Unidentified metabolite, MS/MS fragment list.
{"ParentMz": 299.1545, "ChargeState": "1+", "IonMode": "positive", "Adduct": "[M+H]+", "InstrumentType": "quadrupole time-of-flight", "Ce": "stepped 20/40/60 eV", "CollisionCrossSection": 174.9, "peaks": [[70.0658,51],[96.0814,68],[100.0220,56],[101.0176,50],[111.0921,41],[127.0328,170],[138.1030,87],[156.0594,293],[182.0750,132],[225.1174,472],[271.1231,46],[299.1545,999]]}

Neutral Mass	298.1463
Formula	C13H22N4O2S
Rdbe	5
Groups	ester, tertiary amine, aniline nitrogen, piperazine
Smiles	CCOC(=O)C(C)N1CCN(c2nc(CC)ns2)CC1
